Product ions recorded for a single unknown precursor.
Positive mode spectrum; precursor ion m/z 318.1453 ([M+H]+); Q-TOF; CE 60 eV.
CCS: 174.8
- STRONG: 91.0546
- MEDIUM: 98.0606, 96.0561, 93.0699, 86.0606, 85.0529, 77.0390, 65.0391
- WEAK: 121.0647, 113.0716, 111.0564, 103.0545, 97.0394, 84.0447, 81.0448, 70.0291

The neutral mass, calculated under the [M+H]+ assumption, is 318.1453 - 1.0073 = 317.1380 Da.
42 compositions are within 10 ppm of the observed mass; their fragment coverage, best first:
C9H19N9O2S -0.7 ppm, 100%
C16H19N3O4 +1.5 ppm, 100%
C13H20FN3O5 -2.1 ppm, 100%
C11H20ClN7O2 +4.2 ppm, 100%
Tie-break: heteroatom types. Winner C16H19N3O4 (+1.5 ppm, RDBE 9); runner-up C9H19N9O2S needs more element kinds.
Top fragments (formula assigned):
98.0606 C5H8NO+, loss of C11H12N2O3
96.0561 C4H6N3+, loss of C12H14O4
93.0699 C7H9+, loss of C9H11N3O4
91.0546 C7H7+, loss of C9H13N3O4
86.0606 C4H8NO+, loss of C12H12N2O3
77.0390 C6H5+, loss of C10H15N3O4; phenyl
65.0391 C5H5+, loss of C11H15N3O4
Fragments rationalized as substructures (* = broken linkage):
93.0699 *c1ccc(C)cc1
91.0546 *c1ccc(C)cc1
86.0606 *C1CN(*)CCO1
77.0390 *c1ccc(*)cc1
Candidate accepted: Cc1ccc(OCC(=O)N2CCOC(c3noc(C)n3)C2)cc1, C16H19N3O4.
